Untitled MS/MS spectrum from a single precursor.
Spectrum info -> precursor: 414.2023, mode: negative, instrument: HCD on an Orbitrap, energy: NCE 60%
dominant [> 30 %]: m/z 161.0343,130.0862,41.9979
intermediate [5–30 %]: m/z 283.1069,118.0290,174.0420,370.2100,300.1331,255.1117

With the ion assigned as [M-H]-, the free molecule has mass 414.2023 + 1.0073 = 415.2096.
Accurate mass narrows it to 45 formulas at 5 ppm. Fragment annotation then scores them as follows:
C15H26FN9O4 +1.0 ppm, 97%
C20H31F2N3O2S -2.2 ppm, 97%
C22H29N3O5 -2.8 ppm, 100%
C18H25N9O3 +3.7 ppm, 96%
Fragments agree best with C22H29N3O5, which has 10 rings plus double bonds and a -2.8 ppm error.
Product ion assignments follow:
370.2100 C21H28N3O3-, loss of carbon dioxide (CO2)
300.1331 C16H18N3O3-, loss of C6H10O2
283.1069 C16H15N2O3-, loss of C6H13NO2
161.0343 C8H5N2O2-, loss of C14H23NO3
130.0862 C6H12NO2-, loss of C16H16N2O3
41.9979 CNO-, loss of C21H28N2O4; cyanate
Portions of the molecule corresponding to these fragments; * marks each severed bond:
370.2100 *C(CC(C)C)NC(=O)C1CCC(Cn2c(=O)[nH]c3ccccc3c2=O)CC1
300.1331 *NC(=O)C1CCC(Cn2c(=O)[nH]c3ccccc3c2=O)CC1
283.1069 *C(=O)C1CCC(Cn2c(=O)[nH]c3ccccc3c2=O)CC1
161.0343 *n1c(=O)[nH]c2ccccc2c1=O
Annotation: CC(C)CC(NC(=O)C1CCC(Cn2c(=O)[nH]c3ccccc3c2=O)CC1)C(=O)O, C22H29N3O5
